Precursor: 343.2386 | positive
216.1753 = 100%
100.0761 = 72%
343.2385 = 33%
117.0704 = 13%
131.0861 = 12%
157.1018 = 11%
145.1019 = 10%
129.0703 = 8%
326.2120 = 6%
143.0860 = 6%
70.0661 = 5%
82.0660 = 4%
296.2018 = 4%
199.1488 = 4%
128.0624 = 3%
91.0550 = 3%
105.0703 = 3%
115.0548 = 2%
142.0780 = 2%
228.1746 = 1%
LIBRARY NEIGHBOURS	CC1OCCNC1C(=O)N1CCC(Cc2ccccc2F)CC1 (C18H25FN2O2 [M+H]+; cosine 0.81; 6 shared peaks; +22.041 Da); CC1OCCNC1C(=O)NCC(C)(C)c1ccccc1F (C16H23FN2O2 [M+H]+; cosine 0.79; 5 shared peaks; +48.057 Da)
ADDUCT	[M+H]+
NEUTRAL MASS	342.2307
CANDIDATE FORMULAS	C12H32FN6O2P (+1.4 ppm), C21H30N2O2 (+1.7 ppm), C15H32F2N2O4 (-4.9 ppm), C10H30N8O5 (-7.6 ppm); 21 CHNOPSFCl formulas within 10 ppm
FORMULA	C21H30N2O2
FRAGMENTS	216.1753 C15H22N+, 117.0704 C9H9+, 100.0761 C5H10NO+
SMILES	C1CCCC2(CCCN(C(=O)C3(N)CCOCC3)C2)c2ccccc21
INSTRUMENT	Bruker timsTOF Pro 2
COLLISION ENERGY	20/40/60 eV combined
CCS	181.1
